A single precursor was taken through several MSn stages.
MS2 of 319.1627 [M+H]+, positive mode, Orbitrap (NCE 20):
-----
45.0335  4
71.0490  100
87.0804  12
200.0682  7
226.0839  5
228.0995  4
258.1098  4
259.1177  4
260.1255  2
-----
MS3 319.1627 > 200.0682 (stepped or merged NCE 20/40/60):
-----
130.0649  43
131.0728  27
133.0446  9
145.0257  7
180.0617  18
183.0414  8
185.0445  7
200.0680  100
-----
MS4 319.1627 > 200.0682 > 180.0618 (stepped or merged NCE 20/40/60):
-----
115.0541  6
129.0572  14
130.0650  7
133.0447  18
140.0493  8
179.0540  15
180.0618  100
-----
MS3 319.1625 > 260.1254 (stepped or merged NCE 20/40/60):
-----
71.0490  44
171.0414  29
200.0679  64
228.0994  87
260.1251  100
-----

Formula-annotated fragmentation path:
C15H22F3N2O2+ -(C5H13NO2)-> C10H9F3N+ -(FH)-> C10H8F2N+
C15H22F3N2O2+ -(C2H5NO)-> C13H17F3NO+
{"formula": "C15H21F3N2O2", "class": "Trifluoromethylbenzenes", "smiles": "COCCCCC(=NOCCN)c1ccc(C(F)(F)F)cc1", "name": "fluvoxamine"}
